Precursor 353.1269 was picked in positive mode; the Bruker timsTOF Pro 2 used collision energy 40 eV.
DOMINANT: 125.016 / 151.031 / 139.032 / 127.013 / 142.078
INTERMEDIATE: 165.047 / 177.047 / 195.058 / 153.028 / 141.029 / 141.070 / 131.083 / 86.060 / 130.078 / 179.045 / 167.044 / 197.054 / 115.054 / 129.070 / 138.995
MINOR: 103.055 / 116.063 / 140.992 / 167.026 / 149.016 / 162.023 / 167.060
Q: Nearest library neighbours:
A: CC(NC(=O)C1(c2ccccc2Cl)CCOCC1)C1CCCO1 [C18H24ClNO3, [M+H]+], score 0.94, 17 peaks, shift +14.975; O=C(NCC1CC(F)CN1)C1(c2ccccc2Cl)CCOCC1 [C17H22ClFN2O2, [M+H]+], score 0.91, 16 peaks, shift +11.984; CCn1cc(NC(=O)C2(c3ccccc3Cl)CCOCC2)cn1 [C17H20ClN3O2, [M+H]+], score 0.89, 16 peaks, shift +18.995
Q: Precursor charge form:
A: [M+H]+
Q: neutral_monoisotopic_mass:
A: 352.1190
Q: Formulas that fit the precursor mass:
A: C17H21ClN2O4 (+1.8 ppm), C13H19F3N4O2S (+4.4 ppm), C11H19F2N6O3P (-8.0 ppm); 90 CHNOPSFCl formulas within 10 ppm
Q: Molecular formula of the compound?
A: C17H21ClN2O4
Q: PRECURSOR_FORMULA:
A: C17H22ClN2O4+
Q: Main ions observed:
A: 165.047 C10H10Cl+; 151.031 C9H8Cl+; 142.078 C11H10+; 139.032 C8H8Cl+; 125.016 C7H6Cl+
Q: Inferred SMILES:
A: NC(=O)C1CN(C(=O)C2(c3ccccc3Cl)CCOCC2)CCO1
